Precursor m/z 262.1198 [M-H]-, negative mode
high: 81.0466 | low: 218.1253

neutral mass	263.1270
formula	C13H17N3O3
fragments	81.0466 C4H5N2-
rdbe	7
smiles	Cn1cncc1C(=O)N1CCC2(C(=O)O)CCCC12
instrument	Bruker timsTOF Pro 2
collision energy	40 eV
ccs	160.4
